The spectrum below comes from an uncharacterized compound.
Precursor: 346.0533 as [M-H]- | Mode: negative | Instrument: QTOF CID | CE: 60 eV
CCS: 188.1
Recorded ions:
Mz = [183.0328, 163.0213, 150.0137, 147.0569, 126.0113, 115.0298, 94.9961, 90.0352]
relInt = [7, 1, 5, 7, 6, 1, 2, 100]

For [M-H]- the neutral molecule weighs 346.0533 + 1.0073 = 347.0606.
Neutral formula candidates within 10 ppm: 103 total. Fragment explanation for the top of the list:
C14H14N5O2PS 0.0 ppm, 100%
C15H14ClN5OS -0.5 ppm, 100%
C12H17N3O5S2 -1.1 ppm, 100%
Product-ion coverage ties C15H14ClN5OS with C12H17N3O5S2; formula assigned as C15H14ClN5OS (-0.5 ppm, RDBE 11).
Working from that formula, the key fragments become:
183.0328 C8H8ClN2O-, loss of C7H5N3S
150.0137 C6H4N3S-, loss of C9H9ClN2O
147.0569 C8H7N2O-, loss of C7H6ClN3S
126.0113 C6H5ClN-, loss of C9H8N4OS
90.0352 C6H4N-, loss of C9H9ClN4OS
Substructures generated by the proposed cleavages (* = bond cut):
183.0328 *Nc1cc(C(=O)NC)ccc1Cl
150.0137 *c1nc(-c2cccs2)n[nH]1
147.0569 *Nc1cc(C(=O)NC)ccc1*
126.0113 *Nc1cc(*)ccc1Cl
Best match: N(C)C(=O)c1ccc(Cl)c(NCc2nc(-c3cccs3)n[nH]2)c1 [C15H14ClN5OS]
